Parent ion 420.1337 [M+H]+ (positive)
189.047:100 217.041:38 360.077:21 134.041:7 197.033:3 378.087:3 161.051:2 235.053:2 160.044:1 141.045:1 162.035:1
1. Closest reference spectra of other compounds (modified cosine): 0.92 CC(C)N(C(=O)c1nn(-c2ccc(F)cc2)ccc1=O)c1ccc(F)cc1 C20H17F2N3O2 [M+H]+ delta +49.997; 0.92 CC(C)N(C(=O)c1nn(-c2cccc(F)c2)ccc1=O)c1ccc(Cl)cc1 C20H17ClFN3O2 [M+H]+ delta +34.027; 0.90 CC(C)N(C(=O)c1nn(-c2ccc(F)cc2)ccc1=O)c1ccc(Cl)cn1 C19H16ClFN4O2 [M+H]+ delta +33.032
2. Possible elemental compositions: C21H17F4N3O2 (+1.8 ppm), C16H18ClF4N7 (+3.8 ppm), C20H25ClF3NOS (-7.9 ppm); 187 CHNOPSFCl formulas within 10 ppm
3. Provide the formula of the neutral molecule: C21H17F4N3O2
4. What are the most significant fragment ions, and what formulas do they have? 360.077 C18H10F4N3O+, 217.041 C11H6FN2O2+
5. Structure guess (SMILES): c1(F)ccc(-n2ccc(=O)c(C(=O)N(c3ccc(C(F)(F)F)cc3)C(C)C)n2)cc1
6. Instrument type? Bruker timsTOF Pro 2
7. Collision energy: 40 eV
8. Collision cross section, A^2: 185.7
